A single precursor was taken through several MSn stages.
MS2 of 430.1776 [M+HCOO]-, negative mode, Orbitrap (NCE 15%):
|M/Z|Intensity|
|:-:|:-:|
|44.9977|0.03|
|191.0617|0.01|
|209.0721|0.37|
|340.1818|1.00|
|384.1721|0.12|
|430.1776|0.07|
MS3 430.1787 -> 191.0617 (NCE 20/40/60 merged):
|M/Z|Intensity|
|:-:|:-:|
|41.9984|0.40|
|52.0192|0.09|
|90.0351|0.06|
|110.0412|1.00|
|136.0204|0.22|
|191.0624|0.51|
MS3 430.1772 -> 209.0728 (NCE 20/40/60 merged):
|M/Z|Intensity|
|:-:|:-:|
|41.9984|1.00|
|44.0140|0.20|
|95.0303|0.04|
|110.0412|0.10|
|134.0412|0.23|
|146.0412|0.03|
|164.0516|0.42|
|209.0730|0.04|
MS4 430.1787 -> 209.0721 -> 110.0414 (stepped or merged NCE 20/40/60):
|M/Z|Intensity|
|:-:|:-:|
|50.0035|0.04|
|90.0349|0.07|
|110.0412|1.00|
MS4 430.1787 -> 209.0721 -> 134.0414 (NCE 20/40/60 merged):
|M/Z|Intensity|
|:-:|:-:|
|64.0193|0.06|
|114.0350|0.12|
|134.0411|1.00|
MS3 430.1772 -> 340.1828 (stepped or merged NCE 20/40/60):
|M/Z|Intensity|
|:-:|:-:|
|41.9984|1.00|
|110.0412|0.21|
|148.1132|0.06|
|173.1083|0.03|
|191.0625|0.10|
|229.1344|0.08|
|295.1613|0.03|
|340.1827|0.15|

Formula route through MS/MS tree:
C22H25FN3O5- -(C12H15NO3)-> C10H10FN2O2-
C22H25FN3O5- -(C2H2O4)-> C20H23FN3O-
1. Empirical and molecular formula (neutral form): C21H24FN3O3
2. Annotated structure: CC(C)(C)c1ccc(NC(=O)NCC2CN(c3ccc(F)cc3)C(=O)O2)cc1
